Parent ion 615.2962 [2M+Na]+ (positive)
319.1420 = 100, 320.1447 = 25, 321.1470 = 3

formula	C18H20N2O2
instrument	Bruker timsTOF Pro 2
collision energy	20/40/60 eV combined
ccs	247.4
